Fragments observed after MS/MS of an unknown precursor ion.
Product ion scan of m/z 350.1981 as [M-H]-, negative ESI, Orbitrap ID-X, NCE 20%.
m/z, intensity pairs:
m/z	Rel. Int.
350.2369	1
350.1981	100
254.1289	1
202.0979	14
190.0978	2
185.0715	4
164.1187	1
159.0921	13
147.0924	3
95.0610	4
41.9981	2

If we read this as [M-H]-, the neutral should be 350.1981 + 1.0073 = 351.2054 Da.
12 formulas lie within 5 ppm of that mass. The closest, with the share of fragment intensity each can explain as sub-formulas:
C20H25N5O -1.5 ppm, 100%
C15H25F4N5 +2.2 ppm, 56%
C12H27ClFN9 -2.3 ppm, 59%
C17H26FN5O2 -4.8 ppm, 97%
Candidate C20H25N5O preferred (-1.5 ppm, RDBE 11); candidates such as C17H26FN5O2 achieve the same coverage only with more heteroatom kinds.
Breaking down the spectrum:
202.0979 C11H12N3O-, loss of C9H12N2
185.0715 C11H9N2O-, loss of C9H15N3
159.0921 C10H11N2-, loss of C10H13N3O
95.0610 C5H7N2-, loss of C15H17N3O
So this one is 2-(3,5-dimethyl-1H-pyrazol-4-yl)-N-[2-(1H-indol-3-yl)ethyl]pyrrolidine-1-carboxamide, C20H25N5O, with SMILES Cc1n[nH]c(C)c1C1CCCN1C(=O)NCCc1c[nH]c2ccccc12.
